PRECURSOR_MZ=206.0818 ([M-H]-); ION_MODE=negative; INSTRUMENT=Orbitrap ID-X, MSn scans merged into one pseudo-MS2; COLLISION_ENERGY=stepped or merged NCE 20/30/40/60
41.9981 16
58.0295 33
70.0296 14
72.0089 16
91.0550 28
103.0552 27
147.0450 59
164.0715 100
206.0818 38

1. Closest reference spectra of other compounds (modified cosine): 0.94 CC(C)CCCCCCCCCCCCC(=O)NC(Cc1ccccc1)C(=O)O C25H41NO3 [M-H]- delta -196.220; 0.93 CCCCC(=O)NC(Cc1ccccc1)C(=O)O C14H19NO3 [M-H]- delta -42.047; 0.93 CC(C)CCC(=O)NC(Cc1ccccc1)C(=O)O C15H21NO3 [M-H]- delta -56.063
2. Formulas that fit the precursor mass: C9H15F2NS (-1.2 ppm), C6H14ClN5O (+1.9 ppm), C11H13NO3 (-2.3 ppm), C5H14N5O2P (+2.7 ppm)
3. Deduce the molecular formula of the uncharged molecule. C11H13NO3
4. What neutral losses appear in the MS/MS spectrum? C2H2O (ketene) to 164.0715
5. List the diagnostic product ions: 41.9981 = cyanate
6. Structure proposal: N(C(C)=O)C(Cc1ccccc1)C(=O)O
7. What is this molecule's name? N-Acetyl-L-phenylalanine
8. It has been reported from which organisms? Caenorhabditis elegans
